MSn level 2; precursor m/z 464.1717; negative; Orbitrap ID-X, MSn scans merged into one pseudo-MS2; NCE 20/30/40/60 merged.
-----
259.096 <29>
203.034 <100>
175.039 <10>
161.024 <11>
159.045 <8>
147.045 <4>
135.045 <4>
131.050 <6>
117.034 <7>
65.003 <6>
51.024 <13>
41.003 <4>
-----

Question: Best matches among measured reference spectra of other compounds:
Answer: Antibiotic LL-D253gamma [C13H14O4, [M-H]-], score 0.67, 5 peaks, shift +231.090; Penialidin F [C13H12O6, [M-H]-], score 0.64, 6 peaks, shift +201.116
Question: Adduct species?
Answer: [M-H]-
Question: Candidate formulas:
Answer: C26H27NO7 (+0.5 ppm), C18H30F2N5O3PS (+3.2 ppm), C20H29F2NO9 (-4.4 ppm); 109 CHNOPSFCl formulas within 5 ppm
Question: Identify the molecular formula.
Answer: C26H27NO7
Question: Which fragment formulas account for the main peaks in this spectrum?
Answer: 259.096 C15H15O4-; 203.034 C11H7O4-; 175.039 C10H7O3-; 161.024 C9H5O3-; 51.024 C4H3-
Question: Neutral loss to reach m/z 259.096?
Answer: C11H11NO3
Question: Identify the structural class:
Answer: Carboxylic acids and derivatives
Question: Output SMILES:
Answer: Cc1cc(=O)oc2c3c(cc(OCC(=O)NC(Cc4ccccc4)C(=O)O)c12)OC(C)(C)CC3
